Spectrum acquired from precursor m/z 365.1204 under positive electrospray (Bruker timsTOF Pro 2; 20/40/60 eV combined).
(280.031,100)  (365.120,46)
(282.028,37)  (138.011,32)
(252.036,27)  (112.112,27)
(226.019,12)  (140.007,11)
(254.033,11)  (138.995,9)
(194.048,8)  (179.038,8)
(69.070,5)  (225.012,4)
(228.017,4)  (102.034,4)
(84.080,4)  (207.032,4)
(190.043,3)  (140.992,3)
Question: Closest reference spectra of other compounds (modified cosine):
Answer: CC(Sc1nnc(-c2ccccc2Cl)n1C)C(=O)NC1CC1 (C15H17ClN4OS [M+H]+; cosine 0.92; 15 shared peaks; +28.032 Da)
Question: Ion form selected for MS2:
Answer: [M+H]+
Question: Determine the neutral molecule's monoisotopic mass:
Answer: 364.1125
Question: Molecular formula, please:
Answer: C17H21ClN4OS
Question: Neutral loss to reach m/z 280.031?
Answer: C5H11N
Question: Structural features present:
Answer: amide, thioether, benzene ring, aryl chloride
Question: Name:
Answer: 2-{[5-(2-chlorophenyl)-4-methyl-4H-1,2,4-triazol-3-yl]sulfanyl}-N-cyclopentylpropanamide
Question: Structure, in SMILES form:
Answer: CC(Sc1nnc(-c2ccccc2Cl)n1C)C(=O)NC1CCCC1
